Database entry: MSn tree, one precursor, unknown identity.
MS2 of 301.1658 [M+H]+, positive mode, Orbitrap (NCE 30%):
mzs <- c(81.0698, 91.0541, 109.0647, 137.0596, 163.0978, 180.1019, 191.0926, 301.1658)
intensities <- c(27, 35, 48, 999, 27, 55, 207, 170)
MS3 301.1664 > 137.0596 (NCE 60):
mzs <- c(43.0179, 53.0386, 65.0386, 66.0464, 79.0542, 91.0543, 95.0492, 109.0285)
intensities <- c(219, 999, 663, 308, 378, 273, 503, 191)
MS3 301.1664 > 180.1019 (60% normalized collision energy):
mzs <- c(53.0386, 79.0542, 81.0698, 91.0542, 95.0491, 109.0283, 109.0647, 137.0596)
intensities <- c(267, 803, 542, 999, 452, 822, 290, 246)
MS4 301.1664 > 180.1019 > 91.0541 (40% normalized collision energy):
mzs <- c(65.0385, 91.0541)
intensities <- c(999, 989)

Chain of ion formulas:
C16H21N4O2+ -(C8H12N4)-> C8H9O2+
C16H21N4O2+ -(C6H7N3)-> C10H14NO2+ -(C3H7NO2)-> C7H7+
- What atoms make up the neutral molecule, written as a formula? C16H20N4O2
- Structural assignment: CC(C)c1ccoc1C(=O)N1CCN(c2cccnn2)CC1
